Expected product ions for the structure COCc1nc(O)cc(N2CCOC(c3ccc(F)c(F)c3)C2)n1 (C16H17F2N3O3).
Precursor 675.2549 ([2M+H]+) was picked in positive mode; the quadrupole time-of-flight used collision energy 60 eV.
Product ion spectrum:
132.0825, 4; 182.0913, 19 (C8H12N3O2+); 338.1316, 100 (C16H18F2N3O3+)
CCS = 262.8
